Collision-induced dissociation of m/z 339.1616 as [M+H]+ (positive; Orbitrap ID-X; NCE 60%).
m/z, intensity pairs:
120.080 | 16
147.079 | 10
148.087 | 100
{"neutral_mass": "338.1543", "candidate_formulas": "C19H19FN4O (+0.1 ppm), C10H22N6O7 (-2.0 ppm), C11H23FN6O3S (+2.0 ppm), C14H19F5N4 (+4.0 ppm); 24 CHNOPSFCl formulas within 5 ppm", "formula": "C19H19FN4O", "precursor_ion": "C19H20FN4O+", "fragments": "148.087 C8H10N3+, 147.079 C8H9N3+", "groups": "amide; benzene ring; pyridine; pyrazole; aryl fluoride", "smiles": "Cc1cc(C(=O)N2CCc3cc(F)cc(C)c3C2)c2c(C)[nH]nc2n1"}
